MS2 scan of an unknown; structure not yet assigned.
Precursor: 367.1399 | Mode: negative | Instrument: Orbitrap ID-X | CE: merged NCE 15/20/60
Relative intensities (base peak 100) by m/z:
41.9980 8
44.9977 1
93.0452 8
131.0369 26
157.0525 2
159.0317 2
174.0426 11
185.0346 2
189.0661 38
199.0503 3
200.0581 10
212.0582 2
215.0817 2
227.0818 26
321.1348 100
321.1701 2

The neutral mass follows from [M+HCOO]- as 367.1399 - 44.9982 = 322.1417 Da.
5 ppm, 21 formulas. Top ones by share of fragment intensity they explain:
C18H18N4O2 -4.0 ppm, 99%
C9H20FN8O2P -4.3 ppm, 83%
C14H14N10 +4.4 ppm, 58%
C10H20ClFN8O -4.9 ppm, 81%
We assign C18H18N4O2, which fits the MS/MS peaks best (-4.0 ppm; RDBE = 12).
The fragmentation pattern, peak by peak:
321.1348 C18H17N4O2-, loss of formic acid from the adduct (CH2O2)
227.0818 C13H11N2O2-, loss of C6H8N2O2
200.0581 C11H8N2O2-, loss of C8H11N2O2
199.0503 C11H7N2O2-, loss of C8H12N2O2
189.0661 C10H9N2O2-, loss of C9H10N2O2
174.0426 C9H6N2O2-, loss of C10H13N2O2
93.0452 C5H5N2-, loss of C14H14N2O4
41.9980 CNO-, loss of C18H19N3O3; cyanate
Interpreted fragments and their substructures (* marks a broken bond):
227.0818 *CC(C*)NC(=O)c1cc2ccc(OC)cc2[nH]1
200.0581 *C(*)NC(=O)c1cc2ccc(OC)cc2[nH]1
199.0503 *C(*)NC(=O)c1cc2ccc(OC)cc2[nH]1
189.0661 *NC(=O)c1cc2ccc(OC)cc2[nH]1
Annotation: COc1ccc2cc(C(=O)NC3CN(c4ccccn4)C3)[nH]c2c1, C18H18N4O2
